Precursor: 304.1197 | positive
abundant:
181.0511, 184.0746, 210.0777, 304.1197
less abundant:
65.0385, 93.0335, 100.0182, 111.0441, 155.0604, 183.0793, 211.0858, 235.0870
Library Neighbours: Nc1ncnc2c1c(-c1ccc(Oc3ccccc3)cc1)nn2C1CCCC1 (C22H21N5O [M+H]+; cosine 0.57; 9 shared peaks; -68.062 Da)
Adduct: [M+H]+
Neutral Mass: 303.1120
Formula: C17H13N5O
Precursor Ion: C17H14N5O+
Fragments: 210.0777 C11H8N5+; 181.0511 C10H5N4+; 93.0335 C6H5O+; 65.0385 C5H5+
Rdbe: 14
Groups: benzene ring, pyrazole, pyrimidine
Smiles: c1cccc(Oc2ccc(-c3[nH]nc4ncnc(N)c34)cc2)c1
Instrument: Orbitrap ID-X, MSn scans merged into one pseudo-MS2
Collision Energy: merged NCE 20/40/60
